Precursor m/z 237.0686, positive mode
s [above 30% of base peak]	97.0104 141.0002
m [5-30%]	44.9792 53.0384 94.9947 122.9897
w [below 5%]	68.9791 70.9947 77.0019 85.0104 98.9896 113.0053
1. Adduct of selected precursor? [M+H]+
2. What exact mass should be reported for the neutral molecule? 236.0619
3. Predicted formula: C11H12N2O2S
4. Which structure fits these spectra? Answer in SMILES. Cc1cc(C)n(Cc2csc(C(=O)O)c2)n1
5. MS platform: Orbitrap ID-X
6. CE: NCE 60
